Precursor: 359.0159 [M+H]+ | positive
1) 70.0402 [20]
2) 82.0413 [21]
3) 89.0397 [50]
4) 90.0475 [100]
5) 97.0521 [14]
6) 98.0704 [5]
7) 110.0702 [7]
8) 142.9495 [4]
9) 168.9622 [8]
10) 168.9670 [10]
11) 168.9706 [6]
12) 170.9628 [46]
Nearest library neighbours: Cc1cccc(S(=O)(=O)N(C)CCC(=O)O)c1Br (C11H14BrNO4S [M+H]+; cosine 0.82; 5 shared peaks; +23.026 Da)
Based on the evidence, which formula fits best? C12H15BrN4O2S
Please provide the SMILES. CCn1cnnc1CNS(=O)(=O)c1ccc(C)cc1Br
Instrument: Bruker timsTOF Pro 2
CE: 60 eV
Collision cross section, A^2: 171.3
